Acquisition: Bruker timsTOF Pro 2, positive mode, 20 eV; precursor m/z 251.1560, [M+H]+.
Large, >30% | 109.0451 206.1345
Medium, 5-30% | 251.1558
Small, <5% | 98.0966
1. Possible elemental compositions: C11H20F2N2O2 (-2.2 ppm), C14H19FN2O (+2.3 ppm), C13H24ClFO (-5.0 ppm); 9 CHNOPSFCl formulas within 10 ppm
2. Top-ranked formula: C14H19FN2O
3. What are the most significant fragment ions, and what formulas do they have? 206.1345 C13H17FN+, 109.0451 C7H6F+
4. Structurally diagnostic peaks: 109.0451 = fluorobenzyl
5. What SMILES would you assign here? c1cc(F)ccc1CNC1(C(N)=O)CCCCC1
